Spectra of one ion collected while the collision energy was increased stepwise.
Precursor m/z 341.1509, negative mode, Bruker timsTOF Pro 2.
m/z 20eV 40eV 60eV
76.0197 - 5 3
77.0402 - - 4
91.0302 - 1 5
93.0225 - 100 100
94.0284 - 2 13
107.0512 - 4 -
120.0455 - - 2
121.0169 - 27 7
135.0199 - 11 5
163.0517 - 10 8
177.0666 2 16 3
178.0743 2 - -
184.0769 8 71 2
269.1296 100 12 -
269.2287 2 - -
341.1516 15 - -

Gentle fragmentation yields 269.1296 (C16H17N2O2-) as the main ion, while stronger fragmentation makes 93.0225 (C5H3NO-) the main ion.
{"adduct": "[M-H]-", "fragments": "269.1296 C16H17N2O2-, 184.0769 C12H10NO-, 177.0666 C9H9N2O2-, 121.0169 C6H3NO2-, 93.0225 C5H3NO-", "formula": "C19H22N2O4", "smiles": "CC(C)N(CCC(=O)O)C(=O)c1ccc(OCc2ccccc2)nc1"}
